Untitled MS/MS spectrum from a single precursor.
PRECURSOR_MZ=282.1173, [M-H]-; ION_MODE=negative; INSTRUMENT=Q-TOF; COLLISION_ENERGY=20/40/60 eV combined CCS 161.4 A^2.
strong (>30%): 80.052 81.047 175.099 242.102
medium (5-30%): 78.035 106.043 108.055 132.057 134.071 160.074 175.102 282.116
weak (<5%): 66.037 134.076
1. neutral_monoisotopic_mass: 283.1245
2. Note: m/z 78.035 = C5H4N-
3. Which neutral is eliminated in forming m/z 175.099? C3H3F2NO
4. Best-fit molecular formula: C12H15F2N5O
5. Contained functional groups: amide; imidazole; pyrazole
6. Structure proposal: Cc1nn(C)c(-n2ccnc2C)c1C(=O)NCC(F)F
